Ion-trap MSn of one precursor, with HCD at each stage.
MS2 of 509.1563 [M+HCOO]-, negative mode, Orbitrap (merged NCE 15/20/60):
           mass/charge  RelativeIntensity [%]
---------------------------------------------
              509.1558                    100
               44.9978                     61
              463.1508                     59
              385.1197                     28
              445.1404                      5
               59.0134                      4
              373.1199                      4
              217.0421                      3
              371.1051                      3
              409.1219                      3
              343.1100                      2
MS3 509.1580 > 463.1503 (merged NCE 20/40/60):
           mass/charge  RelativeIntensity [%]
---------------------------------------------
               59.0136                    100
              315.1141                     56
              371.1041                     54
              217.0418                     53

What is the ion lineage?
C25H30ClO9- -(CH2O2)-> C24H28ClO7-
Which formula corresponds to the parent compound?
C24H29ClO7
Predicted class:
Benzene and substituted derivatives
Report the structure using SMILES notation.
OCC1OC(c2ccc(Cl)c(Cc3ccc(OCCOC4CC4)cc3)c2)C(O)C(O)C1O
State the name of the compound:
Bexagliflozin
